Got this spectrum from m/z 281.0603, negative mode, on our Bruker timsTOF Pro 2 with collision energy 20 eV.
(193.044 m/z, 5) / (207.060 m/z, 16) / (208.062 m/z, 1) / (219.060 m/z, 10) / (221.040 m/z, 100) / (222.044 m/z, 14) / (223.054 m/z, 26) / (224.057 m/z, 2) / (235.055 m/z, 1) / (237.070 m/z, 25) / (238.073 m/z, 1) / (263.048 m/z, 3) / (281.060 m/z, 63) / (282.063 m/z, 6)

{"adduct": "[M-H]-", "neutral_mass": "282.0674", "candidate_formulas": "C12H14N2O4S (+0.5 ppm), C10H16F2N2OS2 (+1.3 ppm), C8H13F2N4O3P (-6.2 ppm), C13H15O5P (+6.6 ppm), C9H16Cl2N4O2 (+9.0 ppm); 46 CHNOPSFCl formulas within 10 ppm", "formula": "C12H14N2O4S", "smiles": "C(OCC(=O)O)c1nc(=O)c2c(CC)c(C)sc2[nH]1"}
